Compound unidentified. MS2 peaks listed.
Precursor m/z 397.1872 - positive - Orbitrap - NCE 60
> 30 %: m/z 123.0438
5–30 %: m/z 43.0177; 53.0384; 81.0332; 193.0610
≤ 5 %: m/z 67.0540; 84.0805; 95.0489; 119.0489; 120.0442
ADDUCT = [M+H]+
PRECURSOR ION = C21H25N4O4+
FORMULA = C21H24N4O4
NAME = N-[1-(2,5-dimethylfuran-3-carbonyl)pyrrolidin-3-yl]-N-methyl-3-(5-methylfuran-2-yl)-1H-pyrazole-5-carboxamide
SMILES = O=C(c1cc(-c2ccc(C)o2)n[nH]1)N(C)C1CCN(C(=O)c2cc(C)oc2C)C1
